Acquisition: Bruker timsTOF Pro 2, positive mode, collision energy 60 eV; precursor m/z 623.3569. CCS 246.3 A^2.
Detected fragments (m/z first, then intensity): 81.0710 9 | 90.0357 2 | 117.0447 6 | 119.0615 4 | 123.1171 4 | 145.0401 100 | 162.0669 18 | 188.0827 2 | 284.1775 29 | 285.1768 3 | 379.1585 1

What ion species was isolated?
[2M+H]+
Elemental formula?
C17H21N5O
MS2 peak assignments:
123.1171 C9H15+, 81.0710 C6H9+
Functional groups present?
amide; benzene ring; pyrrolidine
Name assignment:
2-methyl-1-[3-(1H-1,2,3,4-tetrazol-1-yl)benzoyl]-octahydro-1H-indole
Structure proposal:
CC1CC2CCCCC2N1C(=O)c1cccc(-n2cnnn2)c1
